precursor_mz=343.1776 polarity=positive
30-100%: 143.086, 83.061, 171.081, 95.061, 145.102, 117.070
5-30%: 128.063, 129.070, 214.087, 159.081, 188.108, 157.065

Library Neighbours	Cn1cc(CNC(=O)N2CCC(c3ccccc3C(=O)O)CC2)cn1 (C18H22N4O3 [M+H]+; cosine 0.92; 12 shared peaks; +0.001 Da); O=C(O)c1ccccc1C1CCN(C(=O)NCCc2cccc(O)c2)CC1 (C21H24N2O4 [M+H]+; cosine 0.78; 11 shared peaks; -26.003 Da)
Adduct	[M+H]+
Formula	C18H22N4O3
Smiles	Cc1n[nH]cc1CNC(=O)N1CCC(c2ccccc2C(=O)O)CC1
Name	2-(1-{[(3-methyl-1H-pyrazol-4-yl)methyl]carbamoyl}piperidin-4-yl)benzoic acid
Instrument	Bruker timsTOF Pro 2
Collision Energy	40 eV
Ccs	183.3
